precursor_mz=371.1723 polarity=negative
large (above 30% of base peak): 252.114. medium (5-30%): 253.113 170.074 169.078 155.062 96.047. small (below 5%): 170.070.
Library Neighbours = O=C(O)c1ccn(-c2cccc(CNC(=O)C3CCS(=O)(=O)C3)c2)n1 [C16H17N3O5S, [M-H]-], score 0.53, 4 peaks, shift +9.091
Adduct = [M+HCOO]-
Formula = C18H22N4O2
Precursor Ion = C19H23N4O4-
Smiles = CNC(=O)CC1(O)CCCN(c2ccnc(-c3ccccc3)n2)C1
Instrument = Bruker timsTOF Pro 2
Collision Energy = 40 eV
Ccs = 192.6
